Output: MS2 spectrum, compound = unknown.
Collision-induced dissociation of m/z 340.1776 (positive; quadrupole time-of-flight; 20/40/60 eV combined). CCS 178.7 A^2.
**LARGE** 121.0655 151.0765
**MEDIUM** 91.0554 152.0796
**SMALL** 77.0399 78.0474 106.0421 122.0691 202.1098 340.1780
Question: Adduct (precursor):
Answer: [M+H]+
Question: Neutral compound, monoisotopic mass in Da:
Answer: 339.1695
Question: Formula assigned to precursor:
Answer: C18H22N5O2+
Question: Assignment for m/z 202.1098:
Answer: C10H12N5+
Question: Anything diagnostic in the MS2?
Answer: 121.0655 = methoxybenzyl; 91.0554 = benzyl/tropylium; 77.0399 = phenyl
Question: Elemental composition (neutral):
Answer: C18H21N5O2
Question: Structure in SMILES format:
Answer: COc1ccc(CN(c2ncnc3c2cnn3C)C2CC2)c(OC)c1
Question: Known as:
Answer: N-cyclopropyl-N-[(2,4-dimethoxyphenyl)methyl]-1-methyl-1H-pyrazolo[3,4-d]pyrimidin-4-amine
